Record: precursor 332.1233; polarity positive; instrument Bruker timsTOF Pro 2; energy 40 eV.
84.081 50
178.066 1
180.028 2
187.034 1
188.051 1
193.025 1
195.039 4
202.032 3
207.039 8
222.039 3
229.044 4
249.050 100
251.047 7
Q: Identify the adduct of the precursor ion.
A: [M+H]+
Q: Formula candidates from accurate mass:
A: C11H18ClN7O3 (+0.2 ppm), C17H18FN3OS (+1.7 ppm), C9H22FN5O3S2 (+3.7 ppm), C10H15F2N9S (+6.4 ppm); 56 CHNOPSFCl formulas within 10 ppm
Q: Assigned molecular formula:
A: C17H18FN3OS
Q: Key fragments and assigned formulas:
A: 249.050 C12H10FN2OS+, 207.039 C10H8FN2S+, 84.081 C5H10N+
Q: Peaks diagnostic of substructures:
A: 84.081 = tetrahydropyridinium (piperidine type)
Q: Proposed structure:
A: O=C1CCc2cc(-c3csc(C4CCCCN4)n3)c(F)cc2N1
